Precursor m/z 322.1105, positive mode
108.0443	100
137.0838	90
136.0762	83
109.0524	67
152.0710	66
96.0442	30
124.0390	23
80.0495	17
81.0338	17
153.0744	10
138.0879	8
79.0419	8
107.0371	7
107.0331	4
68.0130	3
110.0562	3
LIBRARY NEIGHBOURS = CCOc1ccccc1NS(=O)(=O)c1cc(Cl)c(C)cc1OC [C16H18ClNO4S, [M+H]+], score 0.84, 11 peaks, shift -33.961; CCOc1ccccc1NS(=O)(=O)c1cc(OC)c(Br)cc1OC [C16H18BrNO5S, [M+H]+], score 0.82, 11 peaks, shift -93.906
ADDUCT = [M+H]+
CANDIDATE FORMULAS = C16H19NO4S (-0.8 ppm), C11H20ClN5O2S (+1.9 ppm), C8H19Cl2F2N7 (-4.6 ppm), C20H11N5 (+5.5 ppm); 50 CHNOPSFCl formulas within 10 ppm
FORMULA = C16H19NO4S
SMILES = CCOc1ccc(NS(=O)(=O)c2cc(C)ccc2OC)cc1
INSTRUMENT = Bruker timsTOF Pro 2
COLLISION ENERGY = 20/40/60 eV combined
CCS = 174.6
